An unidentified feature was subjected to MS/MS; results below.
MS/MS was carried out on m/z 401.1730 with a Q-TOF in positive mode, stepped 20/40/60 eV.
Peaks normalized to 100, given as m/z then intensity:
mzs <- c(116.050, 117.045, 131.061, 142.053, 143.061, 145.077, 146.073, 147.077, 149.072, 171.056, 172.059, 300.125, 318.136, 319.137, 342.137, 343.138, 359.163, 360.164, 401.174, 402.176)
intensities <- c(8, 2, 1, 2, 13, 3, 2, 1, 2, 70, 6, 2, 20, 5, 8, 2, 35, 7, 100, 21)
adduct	[M+H]+
formula	C22H20N6O2
name	N-[4-(5-acetamido-3-methyl-1H-pyrazol-1-yl)phenyl]-4-(1H-pyrazol-1-yl)benzamide
smiles	CC(=O)Nc1cc(C)nn1-c1ccc(NC(=O)c2ccc(-n3cccn3)cc2)cc1
